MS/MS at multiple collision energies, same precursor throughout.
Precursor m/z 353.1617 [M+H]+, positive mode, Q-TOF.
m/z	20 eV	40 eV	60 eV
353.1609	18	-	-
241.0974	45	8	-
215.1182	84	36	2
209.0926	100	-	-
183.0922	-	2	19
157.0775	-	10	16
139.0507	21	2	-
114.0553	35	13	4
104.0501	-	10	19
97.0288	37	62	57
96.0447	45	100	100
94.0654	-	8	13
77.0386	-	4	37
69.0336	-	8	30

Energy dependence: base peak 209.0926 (C10H13N2O3+) at low CE -> 96.0447 (C5H6NO+) at high CE.
1. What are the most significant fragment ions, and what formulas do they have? 241.0974 C14H13N2O2+, 215.1182 C13H15N2O+, 209.0926 C10H13N2O3+, 183.0922 C12H11N2+, 157.0775 C10H9N2+, 139.0507 C6H7N2O2+, 114.0553 C5H8NO2+, 97.0288 C5H5O2+
2. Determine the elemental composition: C19H20N4O3
3. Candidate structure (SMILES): C1(c2cnn(-c3ccccc3)c2)OCCC1C(=O)NCc1ncoc1C
